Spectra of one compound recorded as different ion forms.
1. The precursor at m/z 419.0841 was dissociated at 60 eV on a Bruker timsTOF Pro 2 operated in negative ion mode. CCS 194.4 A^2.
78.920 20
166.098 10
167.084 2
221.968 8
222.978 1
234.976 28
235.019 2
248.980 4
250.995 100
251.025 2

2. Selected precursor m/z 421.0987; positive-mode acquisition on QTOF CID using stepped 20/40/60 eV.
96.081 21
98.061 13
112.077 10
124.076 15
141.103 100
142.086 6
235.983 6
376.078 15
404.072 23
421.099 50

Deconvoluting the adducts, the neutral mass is 420.0914 from 419.0841 as [M-H]-; 420.0914 from 421.0987 as [M+H]+.
Formula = C17H21BrN6O2
Fragments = from the [M-H]- precursor, 250.995 C9H8BrN4-, 248.980 C9H6BrN4-, 221.968 C8H5BrN3-, 166.098 C8H12N3O-, 78.920 Br-
Smiles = n1c(-c2ccc(Br)cc2)n[nH]c1CNC(=O)CN1CCC(C(N)=O)CC1
